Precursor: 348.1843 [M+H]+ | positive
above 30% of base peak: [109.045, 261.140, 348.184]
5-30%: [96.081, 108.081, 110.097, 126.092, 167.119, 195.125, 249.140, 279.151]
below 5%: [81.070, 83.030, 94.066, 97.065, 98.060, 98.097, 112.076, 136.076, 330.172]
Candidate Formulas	C17H31ClNO2P (-3.1 ppm), C17H22FN5O2 (+3.7 ppm), C12H22F5N5O (+7.4 ppm), C16H30ClN3OS (-8.0 ppm), C14H28F3NO3S (+8.1 ppm); 38 CHNOPSFCl formulas within 10 ppm
Formula	C17H22FN5O2
Fragments	261.140 C15H18FN2O+, 195.125 C9H15N4O+, 126.092 C7H12NO+, 109.045 C7H6F+, 96.081 C6H10N+
Diagnostic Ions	109.045 = fluorobenzyl
Name	N-[(4-fluorophenyl)methyl]-2-{3-hydroxy-3-[(1H-1,2,3-triazol-1-yl)methyl]piperidin-1-yl}acetamide
Smiles	O=C(CN1CCCC(O)(Cn2ccnn2)C1)NCc1ccc(F)cc1
Instrument	Bruker timsTOF Pro 2
Collision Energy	stepped 20/40/60 eV
Ccs	184.2
